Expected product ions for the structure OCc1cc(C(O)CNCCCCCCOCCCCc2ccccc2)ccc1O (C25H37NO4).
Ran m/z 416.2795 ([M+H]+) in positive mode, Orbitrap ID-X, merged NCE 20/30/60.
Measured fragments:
- 55.0543:21 <C4H7+>
- 91.0543:100 <C7H7+>
- 105.0701:12 <C8H9+>
- 133.0651:16 <C9H9O+>
- 232.1694:53 <C15H22NO+>
- 248.1641:14 <C15H22NO2+>
- 380.2579:19 <C25H34NO2+>
- 398.2684:29 <C25H36NO3+>
